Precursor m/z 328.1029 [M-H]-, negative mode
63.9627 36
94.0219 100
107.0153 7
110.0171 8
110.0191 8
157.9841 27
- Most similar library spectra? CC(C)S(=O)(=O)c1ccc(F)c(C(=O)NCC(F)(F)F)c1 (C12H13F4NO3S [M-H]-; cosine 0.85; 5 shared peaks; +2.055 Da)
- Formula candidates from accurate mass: C15H20FNO4S (+1.4 ppm), C16H16FN5S (-2.6 ppm), C14H19NO8 (-2.7 ppm), C9H21Cl2N7O2 (-9.7 ppm); 54 CHNOPSFCl formulas within 10 ppm
- What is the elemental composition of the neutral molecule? C15H20FNO4S
- Seeing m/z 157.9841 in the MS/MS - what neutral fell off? C9H16NO2
- Connectivity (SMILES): CC(C)S(=O)(=O)c1ccc(F)c(C(=O)NC2CCCOC2)c1
- MS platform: Bruker timsTOF Pro 2
- Collision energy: 60 eV
- Collision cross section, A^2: 179.6
